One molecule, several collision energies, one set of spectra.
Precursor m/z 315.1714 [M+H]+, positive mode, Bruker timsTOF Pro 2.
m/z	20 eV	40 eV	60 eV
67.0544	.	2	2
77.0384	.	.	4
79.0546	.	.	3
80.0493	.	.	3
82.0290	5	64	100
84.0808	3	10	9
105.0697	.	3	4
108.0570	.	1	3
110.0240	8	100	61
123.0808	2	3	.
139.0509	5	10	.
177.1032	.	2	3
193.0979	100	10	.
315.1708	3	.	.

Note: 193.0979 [C10H13N2O2+] is the top peak at low CE, replaced by 82.0290 [C4H4NO+] once the energy is high.
Key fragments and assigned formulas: 193.0979 C10H13N2O2+; 139.0509 C6H7N2O2+; 110.0240 C5H4NO2+; 82.0290 C4H4NO+. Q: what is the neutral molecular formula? C18H22N2O3. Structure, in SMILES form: C1CC(Oc2cc(C)ccc2C)CCN1C(=O)c1cc(C)no1. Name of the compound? 4-(2,5-dimethylphenoxy)-1-(3-methyl-1,2-oxazole-5-carbonyl)piperidine.
